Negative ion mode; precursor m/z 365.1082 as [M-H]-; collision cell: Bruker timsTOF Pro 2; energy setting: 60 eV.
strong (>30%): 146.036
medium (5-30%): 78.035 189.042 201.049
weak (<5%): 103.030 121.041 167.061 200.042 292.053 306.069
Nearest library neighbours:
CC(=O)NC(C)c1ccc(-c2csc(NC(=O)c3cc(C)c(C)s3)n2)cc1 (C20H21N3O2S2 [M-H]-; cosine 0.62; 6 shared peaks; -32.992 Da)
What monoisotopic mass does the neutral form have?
366.1150
What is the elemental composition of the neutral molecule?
C19H18N4O2S
Sum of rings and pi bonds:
13
Functional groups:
amide; benzene ring; pyridine; thiazole
SMILES:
CC(C)c1sc(NC(=O)c2ccc(C(N)=O)nc2)nc1-c1ccccc1
